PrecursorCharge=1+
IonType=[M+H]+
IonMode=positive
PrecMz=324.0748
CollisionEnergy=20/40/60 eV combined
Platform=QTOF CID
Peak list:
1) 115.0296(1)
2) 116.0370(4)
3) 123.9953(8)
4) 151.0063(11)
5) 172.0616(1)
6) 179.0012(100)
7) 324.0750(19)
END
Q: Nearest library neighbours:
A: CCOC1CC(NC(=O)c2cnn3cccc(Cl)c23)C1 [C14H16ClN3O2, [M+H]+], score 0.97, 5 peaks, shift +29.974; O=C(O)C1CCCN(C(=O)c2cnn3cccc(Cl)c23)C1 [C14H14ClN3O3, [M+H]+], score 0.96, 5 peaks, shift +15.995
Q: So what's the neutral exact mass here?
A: 323.0673
Q: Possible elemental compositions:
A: C14H14ClN3O4 (+0.7 ppm), C18H8F3N3 (+1.5 ppm), C8H16ClF2N3O6 (-6.3 ppm); 77 CHNOPSFCl formulas within 10 ppm
Q: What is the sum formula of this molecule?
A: C14H14ClN3O4
Q: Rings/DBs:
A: 9
Q: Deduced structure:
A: O=C(c1cnn2cccc(Cl)c12)N1CCC(O)(C(=O)O)CC1
